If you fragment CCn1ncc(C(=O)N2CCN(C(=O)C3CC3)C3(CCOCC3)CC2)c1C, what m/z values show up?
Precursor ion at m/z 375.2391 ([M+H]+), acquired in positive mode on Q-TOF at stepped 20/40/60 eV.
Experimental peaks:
(109.040, 41),(111.092, 6),(137.072, 100)
(221.165, 19),(265.167, 24),(277.166, 6)
(307.213, 6),(375.239, 14)
Collision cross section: 186.5
